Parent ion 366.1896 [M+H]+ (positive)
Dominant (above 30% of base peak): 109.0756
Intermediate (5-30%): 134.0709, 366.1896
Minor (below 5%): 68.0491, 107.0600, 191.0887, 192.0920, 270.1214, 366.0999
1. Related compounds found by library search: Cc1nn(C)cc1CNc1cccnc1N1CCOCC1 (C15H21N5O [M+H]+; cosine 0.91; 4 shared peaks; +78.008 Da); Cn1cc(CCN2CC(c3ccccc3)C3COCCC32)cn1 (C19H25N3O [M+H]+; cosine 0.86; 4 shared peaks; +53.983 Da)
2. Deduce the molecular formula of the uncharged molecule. C18H22F3N5
3. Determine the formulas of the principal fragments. 134.0709 C7H8N3+; 109.0756 C6H9N2+; 68.0491 C4H6N+
4. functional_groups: tertiary amine; pyridine; pyrrolidine; pyrazole; trifluoromethyl
5. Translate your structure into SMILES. Cc1nn(C)cc1CN1CCC2CN(c3ccc(C(F)(F)F)cn3)CC21
6. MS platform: Orbitrap ID-X
7. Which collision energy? NCE 15/20/30/60 merged
